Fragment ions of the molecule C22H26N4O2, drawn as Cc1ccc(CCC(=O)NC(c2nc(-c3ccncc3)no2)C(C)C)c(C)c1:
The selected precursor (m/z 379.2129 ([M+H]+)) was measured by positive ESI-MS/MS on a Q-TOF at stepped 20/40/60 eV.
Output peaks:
70.066/2 C4H8N+,
91.055/2 C7H7+,
105.045/39 C6H5N2+,
119.086/31 C9H11+,
120.056/2 C6H6N3+,
121.040/11 C6H5N2O+,
133.102/3 C10H13+,
148.051/10 C7H6N3O+,
379.215/100 C22H27N4O2+
CCS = 199.2
